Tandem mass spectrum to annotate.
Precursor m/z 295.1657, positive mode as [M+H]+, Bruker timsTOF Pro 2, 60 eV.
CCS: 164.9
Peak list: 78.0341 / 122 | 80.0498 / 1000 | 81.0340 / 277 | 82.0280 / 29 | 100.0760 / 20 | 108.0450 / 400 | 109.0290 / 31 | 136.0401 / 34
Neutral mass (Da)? 294.1580. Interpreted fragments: 136.0401 C7H6NO2+; 108.0450 C6H6NO+; 81.0340 C5H5O+; 80.0498 C5H6N+; 78.0341 C5H4N+. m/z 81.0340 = C5H5O+. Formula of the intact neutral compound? C15H22N2O4. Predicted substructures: amide; morpholine. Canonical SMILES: CC(C)OCC1CN(C(=O)c2ocnc2C2CC2)CCO1.
